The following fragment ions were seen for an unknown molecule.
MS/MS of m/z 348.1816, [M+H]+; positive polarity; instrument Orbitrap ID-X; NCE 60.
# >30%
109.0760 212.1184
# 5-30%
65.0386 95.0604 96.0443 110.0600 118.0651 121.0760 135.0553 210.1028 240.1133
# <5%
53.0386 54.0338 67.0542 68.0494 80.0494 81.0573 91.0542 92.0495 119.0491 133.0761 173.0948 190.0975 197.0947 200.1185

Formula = C20H21N5O
Groups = amide, benzene ring, pyridine
Smiles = c1(C)cccc(-c2nnc3n2CC(C(=O)Nc2cc(C)ccn2)CC3)c1
